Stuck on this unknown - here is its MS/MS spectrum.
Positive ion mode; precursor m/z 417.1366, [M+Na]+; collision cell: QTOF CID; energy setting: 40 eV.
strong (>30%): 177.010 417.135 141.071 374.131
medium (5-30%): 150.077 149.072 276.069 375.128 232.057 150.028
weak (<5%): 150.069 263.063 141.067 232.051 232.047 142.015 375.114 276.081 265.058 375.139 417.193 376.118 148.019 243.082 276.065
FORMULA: C21H22N4O2S
NAME: N4-{3-[(naphthalen-1-yl)methyl]-2,3-dihydro-1,3-thiazol-2-ylidene}piperidine-1,4-dicarboxamide
SMILES: NC(=O)N1CCC(C(=O)N=c2sccn2Cc2cccc3ccccc23)CC1
